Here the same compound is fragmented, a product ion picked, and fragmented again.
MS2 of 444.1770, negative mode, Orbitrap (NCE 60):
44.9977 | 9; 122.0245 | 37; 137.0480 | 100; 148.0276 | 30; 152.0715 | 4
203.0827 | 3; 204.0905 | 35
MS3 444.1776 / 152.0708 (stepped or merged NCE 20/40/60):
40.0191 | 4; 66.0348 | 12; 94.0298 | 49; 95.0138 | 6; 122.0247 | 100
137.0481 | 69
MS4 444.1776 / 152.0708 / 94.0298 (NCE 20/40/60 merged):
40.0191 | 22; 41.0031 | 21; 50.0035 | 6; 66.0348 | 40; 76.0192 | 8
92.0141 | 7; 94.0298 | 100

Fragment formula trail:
C22H26N3O7-, minus C14H16N2O5 gives C8H10NO2-, minus C3H6O gives C5H4NO-
Precursor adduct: [M+HCOO]-. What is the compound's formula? C21H25N3O5. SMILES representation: COc1cccc(NC(=O)Nc2ccc3c(c2)N(C)C(=O)C(C)(C)CO3)c1OC.
